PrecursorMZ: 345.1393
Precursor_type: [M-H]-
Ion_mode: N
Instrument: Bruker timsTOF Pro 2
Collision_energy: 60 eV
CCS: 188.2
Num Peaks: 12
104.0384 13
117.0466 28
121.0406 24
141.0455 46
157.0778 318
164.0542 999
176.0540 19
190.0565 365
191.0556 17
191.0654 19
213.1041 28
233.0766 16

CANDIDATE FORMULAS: C17H22N4O2S (+0.7 ppm), C13H25ClF2N2O4 (-1.5 ppm), C11H22ClF3N6O (-8.7 ppm); 68 CHNOPSFCl formulas within 10 ppm
FORMULA: C17H22N4O2S
NAME: N-{3-cyano-4H,5H,6H,7H,8H-cyclohepta[b]thiophen-2-yl}-3-(3-oxopiperazin-1-yl)propanamide
SMILES: N#Cc1c(NC(=O)CCN2CCNC(=O)C2)sc2c1CCCCC2
